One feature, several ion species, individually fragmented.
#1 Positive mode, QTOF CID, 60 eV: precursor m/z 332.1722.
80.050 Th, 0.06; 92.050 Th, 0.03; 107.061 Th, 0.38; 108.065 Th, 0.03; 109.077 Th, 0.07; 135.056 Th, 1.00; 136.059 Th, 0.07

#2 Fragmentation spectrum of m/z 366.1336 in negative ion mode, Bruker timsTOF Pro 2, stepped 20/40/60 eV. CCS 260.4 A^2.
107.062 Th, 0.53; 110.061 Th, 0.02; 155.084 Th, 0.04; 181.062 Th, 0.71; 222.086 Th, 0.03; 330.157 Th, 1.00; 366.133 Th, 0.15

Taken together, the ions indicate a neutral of 331.1649 from 332.1722 as [M+H]+, 331.1642 from 366.1336 as [M+Cl]-.
Formula: C16H21N5O3
Fragments: from the [M+Cl]- precursor, 330.157 C16H20N5O3-, 181.062 C8H9N2O3-, 155.084 C7H11N2O2-, 107.062 C6H7N2-
Smiles: Cc1noc(C(NC(=O)Nc2cnccc2C)C2CCOCC2)n1
